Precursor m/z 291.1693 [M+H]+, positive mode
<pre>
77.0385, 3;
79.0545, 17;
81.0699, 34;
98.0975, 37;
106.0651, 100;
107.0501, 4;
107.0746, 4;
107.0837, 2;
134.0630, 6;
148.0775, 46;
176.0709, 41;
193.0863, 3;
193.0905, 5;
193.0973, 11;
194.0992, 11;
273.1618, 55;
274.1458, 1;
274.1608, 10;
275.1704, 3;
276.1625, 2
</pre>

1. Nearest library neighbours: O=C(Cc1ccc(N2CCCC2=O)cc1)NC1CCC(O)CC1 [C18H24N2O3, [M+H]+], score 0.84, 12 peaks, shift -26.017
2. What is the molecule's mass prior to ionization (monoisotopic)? 290.1630
3. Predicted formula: C16H22N2O3
4. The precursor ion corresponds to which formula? C16H23N2O3+
5. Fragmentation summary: 273.1618 C16H21N2O2+; 176.0709 C10H10NO2+; 148.0775 C9H10NO+; 106.0651 C7H8N+; 98.0975 C6H12N+
6. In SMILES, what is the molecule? CC(=O)Nc1ccc(CC(=O)NC2CCC(O)CC2)cc1
7. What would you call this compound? 2-(4-acetamidophenyl)-N-(4-hydroxycyclohexyl)acetamide
8. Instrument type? Bruker timsTOF Pro 2
9. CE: stepped 20/40/60 eV
10. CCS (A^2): 176.0
